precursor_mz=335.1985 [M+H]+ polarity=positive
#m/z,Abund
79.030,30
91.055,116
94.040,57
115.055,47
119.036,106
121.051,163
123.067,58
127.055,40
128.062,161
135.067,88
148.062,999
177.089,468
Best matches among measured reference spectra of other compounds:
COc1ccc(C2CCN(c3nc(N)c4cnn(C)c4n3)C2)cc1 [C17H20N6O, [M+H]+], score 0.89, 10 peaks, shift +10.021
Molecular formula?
C19H22N6
Any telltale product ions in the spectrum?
91.055 = benzyl/tropylium
Any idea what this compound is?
1-methyl-6-{8-phenyl-6-azaspiro[3.4]octan-6-yl}-1H-pyrazolo[3,4-d]pyrimidin-4-amine
Top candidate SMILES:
Cn1ncc2c(N)nc(N3CC(c4ccccc4)C4(CCC4)C3)nc21
Instrument:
Bruker timsTOF Pro 2
Collision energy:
60 eV
CCS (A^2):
187.8
